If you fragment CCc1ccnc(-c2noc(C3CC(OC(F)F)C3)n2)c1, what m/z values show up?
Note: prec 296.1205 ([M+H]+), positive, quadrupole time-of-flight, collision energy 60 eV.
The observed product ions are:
73.0459 7 C4H6F+
77.0396 63 C3H6FO+
78.0349 3
79.0553 47
91.0422 5
106.0658 100
118.0532 8
133.0640 5
133.0766 9
134.0482 8
148.0878 31
149.0716 15
Ion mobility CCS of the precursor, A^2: 171.0
